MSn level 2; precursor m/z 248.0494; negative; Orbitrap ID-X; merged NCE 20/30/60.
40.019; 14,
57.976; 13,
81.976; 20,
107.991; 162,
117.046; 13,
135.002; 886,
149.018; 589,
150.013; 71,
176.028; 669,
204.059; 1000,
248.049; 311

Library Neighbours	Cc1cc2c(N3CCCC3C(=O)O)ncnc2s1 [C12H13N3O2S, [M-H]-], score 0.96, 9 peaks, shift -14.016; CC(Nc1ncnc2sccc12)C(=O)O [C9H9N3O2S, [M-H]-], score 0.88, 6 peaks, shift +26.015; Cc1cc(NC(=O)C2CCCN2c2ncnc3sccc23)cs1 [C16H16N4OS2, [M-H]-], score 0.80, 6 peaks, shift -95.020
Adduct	[M-H]-
Formula	C11H11N3O2S
Fragments	204.059 C10H10N3S-; 176.028 C8H6N3S-; 150.013 C6H4N3S-; 149.018 C7H5N2S-; 135.002 C6H3N2S-
Smiles	O=C(O)C1CCCN1c1ncnc2sccc12
